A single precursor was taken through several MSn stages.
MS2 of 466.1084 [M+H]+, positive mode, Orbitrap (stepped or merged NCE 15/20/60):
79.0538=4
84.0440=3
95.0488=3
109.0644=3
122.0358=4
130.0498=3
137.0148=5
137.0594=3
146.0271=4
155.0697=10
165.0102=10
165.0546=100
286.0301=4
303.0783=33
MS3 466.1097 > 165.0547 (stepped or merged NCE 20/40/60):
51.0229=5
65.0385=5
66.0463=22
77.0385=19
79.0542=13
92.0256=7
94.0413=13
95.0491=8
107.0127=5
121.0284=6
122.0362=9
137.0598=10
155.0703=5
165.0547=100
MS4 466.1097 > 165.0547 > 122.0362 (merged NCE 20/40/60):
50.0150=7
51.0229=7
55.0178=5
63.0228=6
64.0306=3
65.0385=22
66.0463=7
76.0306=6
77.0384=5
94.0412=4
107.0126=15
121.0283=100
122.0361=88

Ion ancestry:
C22H25ClNO6S+ -(C13H16ClNO3S)-> C9H9O3+ -(C2H3O)-> C7H6O2+
1. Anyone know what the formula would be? C22H24ClNO6S
2. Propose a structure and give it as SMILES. c1cc(OC)c(OC)cc1C(=O)CC(SCC(NC(C)=O)C(=O)O)c1ccc(Cl)cc1
